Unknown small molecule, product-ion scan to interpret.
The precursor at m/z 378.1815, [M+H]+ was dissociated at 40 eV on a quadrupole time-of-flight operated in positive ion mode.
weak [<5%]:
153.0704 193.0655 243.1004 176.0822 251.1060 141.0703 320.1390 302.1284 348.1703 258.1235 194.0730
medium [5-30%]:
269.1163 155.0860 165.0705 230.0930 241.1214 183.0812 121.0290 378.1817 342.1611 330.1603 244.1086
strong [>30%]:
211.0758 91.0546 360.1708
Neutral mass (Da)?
377.1739
PRECURSOR_FORMULA:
C22H24N3O3+
Label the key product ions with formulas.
360.1708 C22H22N3O2+, 211.0758 C14H11O2+, 91.0546 C7H7+
Q: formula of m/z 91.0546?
C7H7+
From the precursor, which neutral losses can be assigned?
H2O (water) to 360.1708
Diagnostic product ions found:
91.0546 = benzyl/tropylium
Proposed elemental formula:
C22H23N3O3
DBE:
13
Can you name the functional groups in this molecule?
amide; benzene ring; pyrazole
Deduced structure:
c1(COc2cccc(C(=O)Nc3cc(C4CCOCC4)[nH]n3)c2)ccccc1
